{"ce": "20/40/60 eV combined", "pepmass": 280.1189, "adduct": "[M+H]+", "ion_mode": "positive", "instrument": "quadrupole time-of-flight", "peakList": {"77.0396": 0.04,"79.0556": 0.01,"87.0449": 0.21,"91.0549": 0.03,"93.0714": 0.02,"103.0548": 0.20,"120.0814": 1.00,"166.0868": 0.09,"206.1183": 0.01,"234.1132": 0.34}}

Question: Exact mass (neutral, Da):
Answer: 279.1107
Question: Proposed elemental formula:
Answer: C14H17NO5
Question: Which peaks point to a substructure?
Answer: 120.0814 = phenylalanine immonium; 91.0549 = benzyl/tropylium; 77.0396 = phenyl
Question: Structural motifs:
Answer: carboxylic acid, amide, benzene ring
Question: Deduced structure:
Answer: O=C(O)C(Cc1ccccc1)NC(=O)C1COCCO1
